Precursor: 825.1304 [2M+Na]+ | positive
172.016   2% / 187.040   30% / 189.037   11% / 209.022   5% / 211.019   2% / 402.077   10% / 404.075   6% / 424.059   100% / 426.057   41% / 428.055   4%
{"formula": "C17H20ClNO6S", "precursor_ion": "C34H40Cl2N2NaO12S2+", "fragments": "424.059 C17H20ClNNaO6S+", "groups": "methoxy, aniline nitrogen, sulfonamide, benzene ring, aryl chloride", "smiles": "c1(OC)cc(NS(=O)(=O)c2cc(OC)c(C)cc2OC)c(OC)cc1Cl", "name": "N-(4-chloro-2,5-dimethoxyphenyl)-2,5-dimethoxy-4-methylbenzene-1-sulfonamide", "instrument": "Bruker timsTOF Pro 2", "collision_energy": "20/40/60 eV combined", "ccs": "276.8"}
